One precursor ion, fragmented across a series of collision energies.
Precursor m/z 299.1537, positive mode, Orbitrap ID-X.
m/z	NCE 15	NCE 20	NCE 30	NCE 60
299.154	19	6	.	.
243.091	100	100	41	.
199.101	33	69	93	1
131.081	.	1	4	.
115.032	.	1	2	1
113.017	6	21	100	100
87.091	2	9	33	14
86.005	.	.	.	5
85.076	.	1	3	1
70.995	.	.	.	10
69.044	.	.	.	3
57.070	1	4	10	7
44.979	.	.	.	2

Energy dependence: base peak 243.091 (C9H15N4O2S+) at low CE -> 113.017 (C4H5N2S+) at high CE.
What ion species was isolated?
[M+H]+
Main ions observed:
243.091 C9H15N4O2S+; 199.101 C8H15N4S+; 113.017 C4H5N2S+; 87.091 C4H11N2+; 57.070 C4H9+
Formula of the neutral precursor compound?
C13H22N4O2S
Structure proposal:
CC(C)(C)OC(=O)N1CCN(Cc2csc(N)n2)CC1
